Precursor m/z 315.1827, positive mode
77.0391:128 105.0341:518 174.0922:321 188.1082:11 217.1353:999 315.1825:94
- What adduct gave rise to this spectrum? [M+H]+
- Chemical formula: C17H22N4O2
- Any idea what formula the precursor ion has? C17H23N4O2+
- Which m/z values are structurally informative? 105.0341 = benzoyl; 77.0391 = phenyl
- Structure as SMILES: CCc1nnc(CN2CCC(NC(=O)c3ccccc3)CC2)o1
- Which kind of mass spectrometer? Bruker timsTOF Pro 2
- Energy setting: stepped 20/40/60 eV
- CCS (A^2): 180.3
